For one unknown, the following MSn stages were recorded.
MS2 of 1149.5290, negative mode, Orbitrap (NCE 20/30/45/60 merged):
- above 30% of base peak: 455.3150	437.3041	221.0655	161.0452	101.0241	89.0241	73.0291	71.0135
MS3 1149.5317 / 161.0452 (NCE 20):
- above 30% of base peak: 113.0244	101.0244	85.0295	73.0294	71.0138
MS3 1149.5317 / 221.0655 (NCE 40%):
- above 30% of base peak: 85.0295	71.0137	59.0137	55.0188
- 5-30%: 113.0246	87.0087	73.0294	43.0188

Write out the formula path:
C54H85O26-, minus C48H76O21 gives C6H9O5-
C54H85O26-, minus C46H72O19 gives C8H13O7-
ADDUCT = [M-H]-
FORMULA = C54H86O26
CLASS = Prenol lipids / Terpene glycosides
SMILES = CC1OC(OC2C(CO)OC(OCC3OC(OC(=O)C45CCC6(C)C(=CCC7C8(C)CC(O)C(O)C(C)(C(=O)O)C8CCC76C)C4CC(C)(C)CC5O)C(OC4OC(CO)C(O)C(O)C4O)C(O)C3O)C(O)C2O)C(O)C(O)C1O
